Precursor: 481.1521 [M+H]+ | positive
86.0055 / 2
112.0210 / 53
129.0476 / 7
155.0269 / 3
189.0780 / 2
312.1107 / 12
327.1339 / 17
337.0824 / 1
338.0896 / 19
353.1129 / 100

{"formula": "C24H24N4O5S", "precursor_ion": "C24H25N4O5S+", "rdbe": "15", "groups": "methoxy, urea, benzene ring, pyridine, thiazole", "smiles": "COc1cc(Oc2ccnc3cc(OC)c(OC)cc23)ccc1NC(=O)NC(C)c1nccs1", "instrument": "Orbitrap ID-X", "collision_energy": "NCE 45"}
